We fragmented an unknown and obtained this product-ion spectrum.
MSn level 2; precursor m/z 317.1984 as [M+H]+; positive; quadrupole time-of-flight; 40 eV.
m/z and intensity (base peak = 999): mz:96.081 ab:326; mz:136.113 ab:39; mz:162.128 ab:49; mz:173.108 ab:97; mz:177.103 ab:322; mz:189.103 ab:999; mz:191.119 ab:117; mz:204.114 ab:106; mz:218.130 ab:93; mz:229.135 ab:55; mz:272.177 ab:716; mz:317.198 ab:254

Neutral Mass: 316.1899
Precursor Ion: C17H25N4O2+
Fragments: 272.177 C16H22N3O+, 191.119 C11H15N2O+, 189.103 C11H13N2O+, 177.103 C10H13N2O+, 96.081 C6H10N+
Formula: C17H24N4O2
Smiles: c1(N2CCC(CN3CCCCC3=O)CC2)ccnc(C(N)=O)c1
